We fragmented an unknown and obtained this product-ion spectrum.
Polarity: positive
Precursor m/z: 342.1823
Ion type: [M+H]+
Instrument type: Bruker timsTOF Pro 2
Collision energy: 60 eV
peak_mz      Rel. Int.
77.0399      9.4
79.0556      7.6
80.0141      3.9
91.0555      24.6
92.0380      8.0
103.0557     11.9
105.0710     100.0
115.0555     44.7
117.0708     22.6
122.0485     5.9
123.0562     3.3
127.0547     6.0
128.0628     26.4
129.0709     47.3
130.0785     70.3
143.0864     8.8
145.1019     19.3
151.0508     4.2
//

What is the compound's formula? C19H23N3O3
So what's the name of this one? 2-(2-methoxyethyl)-6-[2-(3-methylphenyl)pyrrolidine-1-carbonyl]-2,3-dihydropyridazin-3-one
Please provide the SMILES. C(COC)n1nc(C(=O)N2CCCC2c2cccc(C)c2)ccc1=O
